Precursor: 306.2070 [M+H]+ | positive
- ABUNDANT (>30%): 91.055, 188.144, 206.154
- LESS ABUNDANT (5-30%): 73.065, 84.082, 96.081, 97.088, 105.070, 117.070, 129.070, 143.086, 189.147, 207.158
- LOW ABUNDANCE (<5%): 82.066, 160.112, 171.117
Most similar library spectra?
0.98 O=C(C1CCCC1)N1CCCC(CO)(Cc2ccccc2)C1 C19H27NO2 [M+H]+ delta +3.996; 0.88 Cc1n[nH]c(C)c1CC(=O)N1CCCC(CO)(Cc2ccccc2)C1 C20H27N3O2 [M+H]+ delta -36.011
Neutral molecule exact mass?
305.1991
Which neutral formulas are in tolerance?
C11H27N7OS (-0.2 ppm), C18H27NO3 (+2.1 ppm), C16H29F2NS (+2.8 ppm); 10 CHNOPSFCl formulas within 10 ppm
Formula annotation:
C18H27NO3
Exercise: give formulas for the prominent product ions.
206.154 C13H20NO+, 188.144 C13H18N+, 96.081 C6H10N+, 91.055 C7H7+, 73.065 C4H9O+
Substructure-indicative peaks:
91.055 = benzyl/tropylium, 84.082 = tetrahydropyridinium (piperidine type)
Proposed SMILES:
CC(C)(CO)C(=O)N1CCCC(CO)(Cc2ccccc2)C1
Title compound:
1-[3-benzyl-3-(hydroxymethyl)piperidin-1-yl]-3-hydroxy-2,2-dimethylpropan-1-one
Instrument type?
Bruker timsTOF Pro 2
CE:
40 eV
CCS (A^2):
171.8
